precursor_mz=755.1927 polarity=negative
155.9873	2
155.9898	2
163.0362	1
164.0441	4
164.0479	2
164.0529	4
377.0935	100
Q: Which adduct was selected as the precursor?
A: [2M-H]-
Q: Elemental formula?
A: C16H18N4O5S
Q: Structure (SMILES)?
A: COc1ccc(S(=O)(=O)N2CCN(C(=O)c3ccc(=O)[nH]n3)CC2)cc1
Q: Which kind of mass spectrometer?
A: Bruker timsTOF Pro 2
Q: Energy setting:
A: stepped 20/40/60 eV
Q: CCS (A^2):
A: 244.7
